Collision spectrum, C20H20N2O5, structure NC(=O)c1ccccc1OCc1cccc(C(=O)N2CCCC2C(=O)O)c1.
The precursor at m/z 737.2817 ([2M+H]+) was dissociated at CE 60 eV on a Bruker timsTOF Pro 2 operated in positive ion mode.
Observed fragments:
[91.0543, 5], [119.0496, 100], [186.0907, 2], [232.0972, 23], [237.0557, 2], [254.0815, 10], [255.0654, 11]
